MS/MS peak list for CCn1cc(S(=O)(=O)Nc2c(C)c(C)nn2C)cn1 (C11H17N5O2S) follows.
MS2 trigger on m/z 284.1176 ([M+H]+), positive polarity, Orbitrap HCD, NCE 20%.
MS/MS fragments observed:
>30%:
125.0947, 284.1180
5-30%:
124.0870, 188.0490
